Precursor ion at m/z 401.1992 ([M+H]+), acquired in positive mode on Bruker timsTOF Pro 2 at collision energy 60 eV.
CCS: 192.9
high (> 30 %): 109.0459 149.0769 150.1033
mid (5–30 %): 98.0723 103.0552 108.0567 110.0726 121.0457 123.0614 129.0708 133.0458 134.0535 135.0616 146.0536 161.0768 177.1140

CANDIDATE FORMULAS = C21H25FN4O3 (+2.1 ppm), C9H25F5N10S (+3.7 ppm), C15H30ClFN4O5 (+7.6 ppm); 97 CHNOPSFCl formulas within 10 ppm
FORMULA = C21H25FN4O3
FRAGMENTS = 177.1140 C9H13N4+, 149.0769 C10H10F+, 135.0616 C9H8F+, 123.0614 C8H8F+, 109.0459 C7H6F+
SMILES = C1CC(C(=O)NC2CCCN(c3ccn(C)n3)C2=O)(c2cccc(F)c2)CCO1
